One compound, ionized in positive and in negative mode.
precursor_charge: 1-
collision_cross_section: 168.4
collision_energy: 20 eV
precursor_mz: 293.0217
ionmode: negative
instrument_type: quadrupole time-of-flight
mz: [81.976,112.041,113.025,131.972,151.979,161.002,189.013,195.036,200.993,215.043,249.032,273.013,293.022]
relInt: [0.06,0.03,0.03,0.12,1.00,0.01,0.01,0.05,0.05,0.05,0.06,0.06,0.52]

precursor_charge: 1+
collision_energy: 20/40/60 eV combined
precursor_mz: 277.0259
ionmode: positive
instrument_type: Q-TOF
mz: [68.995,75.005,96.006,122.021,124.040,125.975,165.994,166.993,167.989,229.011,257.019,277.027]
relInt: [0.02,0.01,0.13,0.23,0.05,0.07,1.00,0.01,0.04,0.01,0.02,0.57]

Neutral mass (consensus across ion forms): 294.0290 from 293.0217 as [M-H]-; 294.0292 from 277.0259 as [M+H-H2O]+
Molecular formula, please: C10H9F3N2O3S
Product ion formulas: from the [M+H-H2O]+ precursor, 165.994 C5H3F3NS+; 124.040 C6H6NO2+
Please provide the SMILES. O=C(O)C1CC1C(=O)NCc1nc(C(F)(F)F)cs1
Can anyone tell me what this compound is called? 2-({[4-(trifluoromethyl)-1,3-thiazol-2-yl]methyl}carbamoyl)cyclopropane-1-carboxylic acid
